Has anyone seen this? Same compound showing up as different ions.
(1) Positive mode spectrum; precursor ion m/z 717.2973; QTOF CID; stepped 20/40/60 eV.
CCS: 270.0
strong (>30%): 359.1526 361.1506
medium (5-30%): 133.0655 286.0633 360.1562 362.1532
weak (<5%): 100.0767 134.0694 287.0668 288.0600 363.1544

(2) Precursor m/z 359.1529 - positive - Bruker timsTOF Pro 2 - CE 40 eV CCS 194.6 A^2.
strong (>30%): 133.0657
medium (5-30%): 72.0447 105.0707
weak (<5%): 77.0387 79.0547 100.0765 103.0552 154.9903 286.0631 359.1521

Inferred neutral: 358.1450 from 717.2973 as [2M+H]+; 358.1456 from 359.1529 as [M+H]+
FORMULA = C20H23ClN2O2
FRAGMENTS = from the [2M+H]+ precursor, 359.1526 C20H24ClN2O2+; 286.0633 C16H13ClNO2+; 133.0655 C9H9O+
SMILES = CCN(CC)C(=O)c1ccc(NC(=O)c2cccc(C)c2C)cc1Cl
